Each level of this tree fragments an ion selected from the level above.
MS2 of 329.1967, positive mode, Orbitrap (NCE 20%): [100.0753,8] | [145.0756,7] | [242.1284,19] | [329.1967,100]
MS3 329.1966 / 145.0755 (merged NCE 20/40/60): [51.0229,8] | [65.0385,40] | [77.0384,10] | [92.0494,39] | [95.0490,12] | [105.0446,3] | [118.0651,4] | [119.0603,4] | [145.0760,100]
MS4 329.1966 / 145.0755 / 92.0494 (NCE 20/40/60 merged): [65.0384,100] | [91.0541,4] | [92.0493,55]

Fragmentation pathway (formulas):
C18H25N4O2+, minus C9H16N2O2 gives C9H9N2+, minus C3H3N gives C6H6N+
1. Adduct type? [M+H]+
2. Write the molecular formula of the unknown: C18H24N4O2
3. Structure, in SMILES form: O=C(Cn1c(CN2CCOCC2)nc2ccccc21)N1CCCC1
